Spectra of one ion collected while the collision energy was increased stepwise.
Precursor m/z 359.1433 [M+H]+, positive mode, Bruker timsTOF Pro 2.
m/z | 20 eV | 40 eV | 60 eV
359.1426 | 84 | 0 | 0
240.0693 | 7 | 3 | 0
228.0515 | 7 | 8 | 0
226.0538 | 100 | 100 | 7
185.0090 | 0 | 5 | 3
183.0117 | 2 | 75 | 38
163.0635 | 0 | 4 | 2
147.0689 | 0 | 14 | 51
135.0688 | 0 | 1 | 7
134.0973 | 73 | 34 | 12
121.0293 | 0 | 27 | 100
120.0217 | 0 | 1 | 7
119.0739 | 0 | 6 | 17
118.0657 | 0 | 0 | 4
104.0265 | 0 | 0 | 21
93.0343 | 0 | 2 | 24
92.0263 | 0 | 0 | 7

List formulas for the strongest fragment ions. 226.0538 C10H12NO3S+; 183.0117 C8H7O3S+; 147.0689 C9H9NO+; 134.0973 C9H12N+; 119.0739 C8H9N+; 104.0265 C7H4O+
Formula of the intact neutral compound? C19H22N2O3S
Which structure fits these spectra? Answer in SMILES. CN1CCN(C(=O)c2ccc(S(C)(=O)=O)cc2)C(c2ccccc2)C1
